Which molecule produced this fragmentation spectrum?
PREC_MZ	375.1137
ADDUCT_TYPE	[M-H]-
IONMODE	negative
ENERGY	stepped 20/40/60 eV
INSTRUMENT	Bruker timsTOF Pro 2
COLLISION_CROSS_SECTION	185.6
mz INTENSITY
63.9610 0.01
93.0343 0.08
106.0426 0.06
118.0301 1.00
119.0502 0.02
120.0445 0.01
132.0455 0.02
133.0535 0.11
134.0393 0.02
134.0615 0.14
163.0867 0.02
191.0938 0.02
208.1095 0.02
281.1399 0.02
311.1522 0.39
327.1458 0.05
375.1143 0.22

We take [M-H]-, so the intact neutral weighs 375.1137 + 1.0073 = 376.1210 Da.
Taking C17H20N4O4S from the 128 candidates at 10 ppm (+1.2 ppm error, RDBE 10).
Candidate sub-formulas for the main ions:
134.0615 C8H8NO-, loss of C9H11N3O3S
118.0301 C7H4NO-, loss of C10H15N3O3S
Formula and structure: C17H20N4O4S; CCn1cc(C2OCCC2NS(=O)(=O)Cc2noc3ccccc23)cn1
